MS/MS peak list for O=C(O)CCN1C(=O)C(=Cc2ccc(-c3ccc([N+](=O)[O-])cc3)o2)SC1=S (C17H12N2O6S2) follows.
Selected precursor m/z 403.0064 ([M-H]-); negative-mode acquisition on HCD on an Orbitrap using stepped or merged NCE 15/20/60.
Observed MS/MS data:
strong at m/z 330.9840 [C14H7N2O4S2-], 57.9752 [CNS-].
medium at m/z 44.9979 [CHO2-].
